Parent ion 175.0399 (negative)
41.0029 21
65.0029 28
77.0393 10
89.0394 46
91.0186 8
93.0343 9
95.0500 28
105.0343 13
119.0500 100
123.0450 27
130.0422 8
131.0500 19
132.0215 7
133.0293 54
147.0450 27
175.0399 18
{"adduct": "[M-H]-", "formula": "C10H8O3", "fragments": "147.0450 C9H7O2-; 133.0293 C8H5O2-; 119.0500 C8H7O-", "np_class": "Shikimates and Phenylpropanoids > Coumarins", "smiles": "Cc1cc(=O)oc2cc(O)ccc12", "name": "4-methylumbelliferone", "reported_from": "Ferula fukanensis", "instrument": "Orbitrap ID-X", "collision_energy": "NCE 60"}
